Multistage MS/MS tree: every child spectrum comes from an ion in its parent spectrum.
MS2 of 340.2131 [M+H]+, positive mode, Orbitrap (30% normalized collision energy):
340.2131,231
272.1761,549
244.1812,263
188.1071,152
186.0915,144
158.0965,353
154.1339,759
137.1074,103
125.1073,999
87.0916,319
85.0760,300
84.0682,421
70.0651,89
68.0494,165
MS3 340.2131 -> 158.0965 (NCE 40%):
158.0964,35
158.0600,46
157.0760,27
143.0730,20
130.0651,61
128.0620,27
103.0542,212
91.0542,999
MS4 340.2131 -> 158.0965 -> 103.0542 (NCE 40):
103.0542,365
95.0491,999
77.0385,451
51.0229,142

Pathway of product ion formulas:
C19H26N5O+ -(C8H14N4O)-> C11H12N+ -(C3H5N)-> C8H7+
1. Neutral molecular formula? C19H25N5O
2. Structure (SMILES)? O=C(C(c1ccccc1)n1cccn1)N1CCC(N2CCNCC2)C1
